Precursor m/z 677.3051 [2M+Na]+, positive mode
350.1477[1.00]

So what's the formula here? C18H21N3O3. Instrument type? Bruker timsTOF Pro 2. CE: 20 eV. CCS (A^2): 250.1.
